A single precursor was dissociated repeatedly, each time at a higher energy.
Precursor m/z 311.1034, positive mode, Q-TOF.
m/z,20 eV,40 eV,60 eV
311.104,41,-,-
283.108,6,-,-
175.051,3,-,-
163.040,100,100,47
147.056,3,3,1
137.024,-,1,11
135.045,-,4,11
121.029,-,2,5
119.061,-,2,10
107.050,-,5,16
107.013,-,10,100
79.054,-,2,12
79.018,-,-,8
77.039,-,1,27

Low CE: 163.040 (C9H7O3+) most intense. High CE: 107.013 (C6H3O2+) most intense.
1. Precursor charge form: [M+H]+
2. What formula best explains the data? C17H14N2O4
3. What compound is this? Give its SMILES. O=C1CN(C(=O)c2cccc3c2OCCO3)c2ccccc2N1
